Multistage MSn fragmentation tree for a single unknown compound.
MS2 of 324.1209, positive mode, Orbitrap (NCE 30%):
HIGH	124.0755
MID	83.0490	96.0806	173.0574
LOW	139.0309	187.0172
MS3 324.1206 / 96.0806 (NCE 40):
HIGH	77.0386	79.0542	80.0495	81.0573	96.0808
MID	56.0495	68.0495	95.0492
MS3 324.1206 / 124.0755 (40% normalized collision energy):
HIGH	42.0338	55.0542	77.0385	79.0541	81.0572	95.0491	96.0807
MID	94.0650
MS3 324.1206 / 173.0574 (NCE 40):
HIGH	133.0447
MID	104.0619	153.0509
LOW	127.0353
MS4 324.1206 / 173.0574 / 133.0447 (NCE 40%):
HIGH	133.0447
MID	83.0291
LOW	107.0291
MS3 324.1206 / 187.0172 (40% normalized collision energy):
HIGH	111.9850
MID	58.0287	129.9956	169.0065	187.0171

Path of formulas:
C17H17F3NO2+, minus C11H7F3O2 gives C6H10N+
C17H17F3NO2+, minus C10H7F3O gives C7H10NO+
C17H17F3NO2+, minus C8H9NO2 gives C9H8F3+, minus F2H2 gives C9H6F+
1. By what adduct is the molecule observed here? [M+H-H2O]+
2. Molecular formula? C17H18F3NO3
3. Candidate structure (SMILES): CC(O)(CNC(=O)CCc1ccc(C(F)(F)F)cc1)c1ccco1
